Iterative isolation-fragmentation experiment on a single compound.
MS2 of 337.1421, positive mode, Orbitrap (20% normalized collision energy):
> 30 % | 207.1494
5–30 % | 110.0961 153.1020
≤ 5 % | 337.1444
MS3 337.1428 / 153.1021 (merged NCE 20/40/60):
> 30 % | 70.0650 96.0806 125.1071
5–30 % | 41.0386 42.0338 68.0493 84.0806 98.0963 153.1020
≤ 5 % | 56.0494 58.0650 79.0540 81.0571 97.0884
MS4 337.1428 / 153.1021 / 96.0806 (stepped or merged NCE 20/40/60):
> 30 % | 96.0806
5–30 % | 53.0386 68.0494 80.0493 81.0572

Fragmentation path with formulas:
C16H22ClN4O2+, minus C8H9ClN2O gives C8H13N2O+, minus C2H3NO gives C6H10N+
{"adduct": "[M+H]+", "formula": "C16H21ClN4O2", "smiles": "O=C1C(N2CCC(Oc3ncc(Cl)cn3)CC2)CCN1C1CC1"}
